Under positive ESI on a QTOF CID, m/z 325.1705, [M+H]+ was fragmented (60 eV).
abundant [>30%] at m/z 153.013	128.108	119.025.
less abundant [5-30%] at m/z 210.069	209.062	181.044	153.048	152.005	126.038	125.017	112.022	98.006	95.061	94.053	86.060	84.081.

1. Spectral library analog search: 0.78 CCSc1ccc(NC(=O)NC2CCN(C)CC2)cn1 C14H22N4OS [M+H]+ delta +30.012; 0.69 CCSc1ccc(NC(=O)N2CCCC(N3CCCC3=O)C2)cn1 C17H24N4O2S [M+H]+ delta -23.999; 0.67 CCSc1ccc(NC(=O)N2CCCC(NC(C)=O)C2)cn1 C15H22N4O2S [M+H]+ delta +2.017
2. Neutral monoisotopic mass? 324.1620
3. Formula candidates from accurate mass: C15H24N4O2S (+3.8 ppm), C17H22F2N2O2 (-5.3 ppm), C14H28O6S (+7.9 ppm), C17H25ClN2O2 (+8.5 ppm); 31 CHNOPSFCl formulas within 10 ppm
4. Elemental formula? C15H24N4O2S
5. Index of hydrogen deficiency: 6
6. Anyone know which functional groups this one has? tertiary amine; urea; thioether; pyridine; morpholine
7. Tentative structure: C(C)(CN1CCOCC1)NC(=O)Nc1ccc(SCC)nc1
